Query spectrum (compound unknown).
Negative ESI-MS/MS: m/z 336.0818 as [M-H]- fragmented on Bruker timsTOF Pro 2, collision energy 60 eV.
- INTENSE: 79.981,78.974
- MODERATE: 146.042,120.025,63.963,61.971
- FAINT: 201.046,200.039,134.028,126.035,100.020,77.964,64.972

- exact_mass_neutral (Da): 337.0896
- Determine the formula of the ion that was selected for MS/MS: C15H15FN3O3S-
- For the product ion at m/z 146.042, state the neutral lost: C6H10N2O3S
- what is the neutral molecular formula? C15H16FN3O3S
- RDB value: 9
- SMILES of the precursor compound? NS(=O)(=O)CC1CCN(C(=O)c2ccc(F)c3ccncc23)C1
